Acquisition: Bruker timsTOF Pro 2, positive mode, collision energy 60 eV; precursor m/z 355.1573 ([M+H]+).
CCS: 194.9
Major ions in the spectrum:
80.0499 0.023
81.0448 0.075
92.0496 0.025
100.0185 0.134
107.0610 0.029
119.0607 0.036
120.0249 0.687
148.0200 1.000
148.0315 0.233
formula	C19H19FN4O2
rdbe	12
groups	amide; nitrile; benzene ring; pyrazole; aryl fluoride
smiles	O=C(NC1CCOC1c1cnn(CC2CC2)c1)c1ccc(F)c(C#N)c1
